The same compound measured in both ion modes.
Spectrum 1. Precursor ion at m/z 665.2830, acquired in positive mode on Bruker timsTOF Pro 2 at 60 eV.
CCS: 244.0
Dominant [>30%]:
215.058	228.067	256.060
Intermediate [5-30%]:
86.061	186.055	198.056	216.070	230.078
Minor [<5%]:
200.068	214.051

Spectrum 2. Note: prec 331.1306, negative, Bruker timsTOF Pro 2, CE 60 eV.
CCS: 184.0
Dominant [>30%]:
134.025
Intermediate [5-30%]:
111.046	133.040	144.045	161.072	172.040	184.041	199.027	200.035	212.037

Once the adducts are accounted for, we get 332.1379 from 665.2830 as [2M+H]+; 332.1379 from 331.1306 as [M-H]-.
1. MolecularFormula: C17H20N2O5
2. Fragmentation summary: from the [M-H]- precursor, 199.027 C11H5NO3-, 184.041 C11H6NO2-, 144.045 C9H6NO-, 134.025 C7H4NO2-, 133.040 C7H5N2O-
3. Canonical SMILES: CCNC(=O)COc1cccc(NC(=O)c2ccc(COC)o2)c1
